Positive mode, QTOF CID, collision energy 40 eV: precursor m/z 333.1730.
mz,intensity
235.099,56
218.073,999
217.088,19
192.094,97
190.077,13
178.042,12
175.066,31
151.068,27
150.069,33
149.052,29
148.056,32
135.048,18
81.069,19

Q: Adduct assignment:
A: [M+H]+
Q: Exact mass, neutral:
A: 332.1649
Q: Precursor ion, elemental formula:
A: C17H22FN4O2+
Q: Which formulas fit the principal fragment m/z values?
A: 235.099 C11H12FN4O+, 218.073 C11H9FN3O+, 192.094 C10H11FN3+, 175.066 C10H8FN2+
Q: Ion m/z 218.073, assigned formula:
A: C11H9FN3O+
Q: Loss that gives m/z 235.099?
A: C6H10O
Q: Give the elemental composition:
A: C17H21FN4O2
Q: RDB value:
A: 9
Q: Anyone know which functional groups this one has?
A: urea, benzene ring, pyrazole, aryl fluoride
Q: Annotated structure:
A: C1CC(C)(NC(=O)Nc2cc(C)n(-c3cccc(F)c3)n2)CCO1
